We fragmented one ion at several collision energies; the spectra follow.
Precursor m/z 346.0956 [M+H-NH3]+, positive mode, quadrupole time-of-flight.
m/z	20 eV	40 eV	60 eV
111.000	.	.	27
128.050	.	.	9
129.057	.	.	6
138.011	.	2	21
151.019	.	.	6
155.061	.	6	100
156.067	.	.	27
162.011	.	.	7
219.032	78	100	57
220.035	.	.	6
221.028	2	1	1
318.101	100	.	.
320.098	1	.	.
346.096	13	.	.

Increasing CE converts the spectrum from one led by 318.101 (C16H17ClN3O2+) to one led by 155.061 (C10H7N2+).
FORMULA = C17H19ClN4O3
SMILES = Cc1cn(-c2ccccc2Cl)nc1C(=O)N1CCOC(C)C1C(N)=O
